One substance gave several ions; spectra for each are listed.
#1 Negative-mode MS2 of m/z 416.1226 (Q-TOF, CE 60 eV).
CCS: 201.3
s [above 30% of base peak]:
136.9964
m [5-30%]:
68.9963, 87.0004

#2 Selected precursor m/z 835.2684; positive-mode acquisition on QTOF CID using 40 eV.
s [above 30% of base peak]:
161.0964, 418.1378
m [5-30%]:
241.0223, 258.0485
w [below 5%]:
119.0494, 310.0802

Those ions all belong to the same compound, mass 417.1299 from 416.1226 as [M-H]-, 417.1306 from 835.2684 as [2M+H]+.
Formula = C21H18F3N3O3
Fragments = from the [M-H]- precursor, 136.9964 C3F3N2O-; 68.9963 CF3-
Smiles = COc1ccccc1C1(CNC(=O)c2cccc(-c3noc(C(F)(F)F)n3)c2)CC1
